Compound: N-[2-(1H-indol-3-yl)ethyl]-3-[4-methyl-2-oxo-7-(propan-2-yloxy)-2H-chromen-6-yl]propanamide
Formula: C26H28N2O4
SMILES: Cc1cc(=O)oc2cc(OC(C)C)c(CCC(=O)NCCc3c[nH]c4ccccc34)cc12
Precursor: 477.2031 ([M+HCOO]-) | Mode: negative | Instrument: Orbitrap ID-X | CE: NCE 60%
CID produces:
44.998/13 159.091/9(C10H11N2-) 185.059/2(C12H9O2-) 188.046/7(C11H8O3-) 200.070/5(C12H10NO2-) 201.054/72(C12H9O3-) 202.049/5 210.054/5(C13H8NO2-)
226.049/4(C13H8NO3-) 228.065/100(C13H10NO3-) 229.048/76 246.075/6(C13H12NO4-) 389.148/3(C23H21N2O4-)
